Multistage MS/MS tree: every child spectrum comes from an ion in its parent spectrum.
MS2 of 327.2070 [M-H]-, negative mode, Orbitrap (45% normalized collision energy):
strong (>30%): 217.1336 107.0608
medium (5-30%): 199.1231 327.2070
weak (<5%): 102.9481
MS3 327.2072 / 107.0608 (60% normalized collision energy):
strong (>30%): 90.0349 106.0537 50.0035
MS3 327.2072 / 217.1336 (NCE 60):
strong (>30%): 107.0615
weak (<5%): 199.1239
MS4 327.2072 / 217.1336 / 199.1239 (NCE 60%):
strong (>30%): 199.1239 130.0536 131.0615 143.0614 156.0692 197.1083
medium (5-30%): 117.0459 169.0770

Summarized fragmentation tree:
C20H27N2O2-, minus C14H20O2 gives C6H7N2-
C20H27N2O2-, minus C7H10O gives C13H17N2O-, minus H2O gives C13H15N2-
{"formula": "C20H28N2O2", "smiles": "O=C(Nc1ccccc1NC(=O)C1CCCCC1)C1CCCCC1", "name": "N-{2-[(cyclohexylcarbonyl)amino]phenyl}cyclohexanecarboxamide"}
